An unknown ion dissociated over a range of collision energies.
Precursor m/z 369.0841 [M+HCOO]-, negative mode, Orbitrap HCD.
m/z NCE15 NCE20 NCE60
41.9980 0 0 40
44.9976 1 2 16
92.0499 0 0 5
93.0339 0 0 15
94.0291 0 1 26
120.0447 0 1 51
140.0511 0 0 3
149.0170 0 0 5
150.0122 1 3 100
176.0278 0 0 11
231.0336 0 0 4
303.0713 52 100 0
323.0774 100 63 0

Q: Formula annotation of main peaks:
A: 323.0774 C14H13F2N4OS-; 303.0713 C14H12FN4OS-; 94.0291 C5H4NO-; 93.0339 C6H5O-; 41.9980 CNO-
Q: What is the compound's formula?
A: C14H14F2N4OS
Q: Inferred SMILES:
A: O=C(NC1CN(c2ncnc3ccsc23)C1)C1CC(F)(F)C1
